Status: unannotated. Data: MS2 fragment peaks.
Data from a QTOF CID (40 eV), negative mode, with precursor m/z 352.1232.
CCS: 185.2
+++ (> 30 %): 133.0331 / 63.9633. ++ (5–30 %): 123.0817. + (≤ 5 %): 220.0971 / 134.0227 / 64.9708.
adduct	[M-H]-
formula	C17H23NO5S
smiles	O=C(CCS(=O)(=O)C1CCCC1)Nc1ccc2c(c1)OCCCO2
